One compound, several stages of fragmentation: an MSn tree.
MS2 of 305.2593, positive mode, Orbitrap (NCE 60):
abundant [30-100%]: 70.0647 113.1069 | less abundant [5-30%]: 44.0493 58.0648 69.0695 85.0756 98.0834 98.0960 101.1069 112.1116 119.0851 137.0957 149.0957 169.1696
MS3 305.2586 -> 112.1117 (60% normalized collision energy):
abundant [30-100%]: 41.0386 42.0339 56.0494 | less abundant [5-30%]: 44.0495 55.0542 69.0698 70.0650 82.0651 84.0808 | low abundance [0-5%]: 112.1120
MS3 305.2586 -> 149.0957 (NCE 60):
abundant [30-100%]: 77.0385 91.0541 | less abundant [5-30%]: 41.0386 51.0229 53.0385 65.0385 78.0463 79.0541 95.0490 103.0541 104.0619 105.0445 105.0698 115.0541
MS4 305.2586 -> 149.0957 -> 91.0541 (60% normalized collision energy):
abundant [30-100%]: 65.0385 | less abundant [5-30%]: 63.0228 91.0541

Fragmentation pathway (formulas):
C19H33N2O+ -(C12H19NO)-> C7H14N+
C19H33N2O+ -(C9H20N2)-> C10H13O+ -(C3H6O)-> C7H7+
What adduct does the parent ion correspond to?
[M+H]+
Empirical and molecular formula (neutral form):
C19H32N2O
Assigned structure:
Cc1ccc(C)c(OCCCCCN2CCN(C)CC2)c1C
Name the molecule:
5-(4-methyl-1-piperazinyl)pentyl 2,3,6-trimethylphenyl ether
